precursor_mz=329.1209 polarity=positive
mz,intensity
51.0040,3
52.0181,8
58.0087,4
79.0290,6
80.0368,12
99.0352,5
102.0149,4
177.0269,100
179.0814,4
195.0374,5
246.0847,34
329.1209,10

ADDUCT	[M+H]+
CANDIDATE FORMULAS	C11H19ClF6N2 (-1.4 ppm), C14H27Cl2O2P (+3.2 ppm), C14H15F3N4O2 (-3.3 ppm), C13H23Cl2FN2O2 (+4.8 ppm); 32 CHNOPSFCl formulas within 5 ppm
FORMULA	C14H15F3N4O2
FRAGMENTS	246.0847 C10H11F3N3O+; 177.0269 C6H4F3N2O+; 80.0368 C4H4N2+; 79.0290 C4H3N2+; 52.0181 C3H2N+
NAME	5-METHYL-3-{1-[1-METHYL-3-(TRIFLUOROMETHYL)-1H-PYRAZOLE-5-CARBONYL]PYRROLIDIN-2-YL}-1,2-OXAZOLE
SMILES	c1(C)cc(C2CCCN2C(=O)c2cc(C(F)(F)F)nn2C)no1
INSTRUMENT	Orbitrap ID-X, MSn scans merged into one pseudo-MS2
COLLISION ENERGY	NCE 20/30/40/60 merged
